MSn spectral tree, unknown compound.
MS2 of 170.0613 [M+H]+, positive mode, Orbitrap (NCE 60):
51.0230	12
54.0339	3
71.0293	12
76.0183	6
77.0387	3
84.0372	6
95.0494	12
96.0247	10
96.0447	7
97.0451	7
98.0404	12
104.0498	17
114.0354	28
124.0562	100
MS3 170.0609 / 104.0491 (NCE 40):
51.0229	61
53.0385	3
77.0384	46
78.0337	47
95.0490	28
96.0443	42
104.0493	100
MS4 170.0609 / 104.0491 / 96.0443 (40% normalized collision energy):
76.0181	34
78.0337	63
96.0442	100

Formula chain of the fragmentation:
C8H9FNO2+, minus CH3FO2 gives C7H6N+
formula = C8H8FNO2
name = potassium 2-(3-fluoropyridin-2-yl)propanoate
smiles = c1cnc(C(C)C(=O)O)c(F)c1
